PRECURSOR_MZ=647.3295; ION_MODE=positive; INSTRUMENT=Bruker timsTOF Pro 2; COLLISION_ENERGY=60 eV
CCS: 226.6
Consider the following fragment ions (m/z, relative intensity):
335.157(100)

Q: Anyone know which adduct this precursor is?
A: [2M+Na]+
Q: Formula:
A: C15H24N2O5
